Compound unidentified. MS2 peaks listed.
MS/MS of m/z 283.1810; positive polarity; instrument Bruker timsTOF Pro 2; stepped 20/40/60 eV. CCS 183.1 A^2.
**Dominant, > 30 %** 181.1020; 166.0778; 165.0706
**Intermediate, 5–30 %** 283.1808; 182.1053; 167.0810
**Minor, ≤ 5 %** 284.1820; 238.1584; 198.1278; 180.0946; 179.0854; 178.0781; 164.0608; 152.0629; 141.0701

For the [M+H]+ case the neutral comes to 283.1810 - 1.0073 = 282.1737 Da.
10 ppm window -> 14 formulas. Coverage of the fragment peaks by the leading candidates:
C18H22N2O +1.8 ppm, 88%
C15H23FN2O2 -2.2 ppm, 52%
C8H20F2N8O +3.2 ppm, 72%
C10H26N4O3S +4.1 ppm, 23%
C11H19FN8 +7.3 ppm, 85%
Tied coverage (C18H22N2O / C11H19FN8). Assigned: C18H22N2O | +1.8 ppm | RDBE 9
Product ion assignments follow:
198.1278 C14H16N+, loss of C4H7NO
181.1020 C14H13+, loss of C4H10N2O
179.0854 C14H11+, loss of C4H12N2O
178.0781 C14H10+, loss of C4H13N2O
166.0778 C13H10+, loss of C5H13N2O
165.0706 C13H9+, loss of C5H14N2O
On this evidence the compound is (2S)-N-({4'-methyl-[1,1'-biphenyl]-3-yl}methyl)-2-(methylamino)propanamide (C18H22N2O), SMILES c1(-c2ccc(C)cc2)cccc(CNC(=O)C(C)NC)c1.
Similar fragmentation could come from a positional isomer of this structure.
